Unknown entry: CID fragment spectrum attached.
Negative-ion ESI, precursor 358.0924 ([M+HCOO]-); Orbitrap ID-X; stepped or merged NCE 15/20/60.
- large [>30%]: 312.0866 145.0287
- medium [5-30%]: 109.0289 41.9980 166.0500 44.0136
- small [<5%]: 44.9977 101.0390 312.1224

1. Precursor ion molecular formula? C18H16NO7-
2. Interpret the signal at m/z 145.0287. C9H5O2-
3. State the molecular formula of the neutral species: C17H15NO5
4. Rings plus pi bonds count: 11
5. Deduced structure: C(=O)(NCCC(O)c1ccco1)c1cc(=O)c2ccccc2o1
